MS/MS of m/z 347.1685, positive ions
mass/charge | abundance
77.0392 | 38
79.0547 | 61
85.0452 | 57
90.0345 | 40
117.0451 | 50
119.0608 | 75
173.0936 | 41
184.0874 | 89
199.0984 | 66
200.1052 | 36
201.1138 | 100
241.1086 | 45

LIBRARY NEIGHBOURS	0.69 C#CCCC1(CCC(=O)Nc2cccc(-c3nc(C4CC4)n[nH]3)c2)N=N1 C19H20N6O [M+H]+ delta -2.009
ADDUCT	[M+H]+
FORMULA	C18H20F2N4O
NAME	N-[3-(3-cyclopropyl-1H-1,2,4-triazol-5-yl)phenyl]-2-(2,2-difluorocyclopentyl)acetamide
SMILES	O=C(CC1CCCC1(F)F)Nc1cccc(-c2nc(C3CC3)n[nH]2)c1
INSTRUMENT	Bruker timsTOF Pro 2
COLLISION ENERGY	60 eV
CCS	190.3
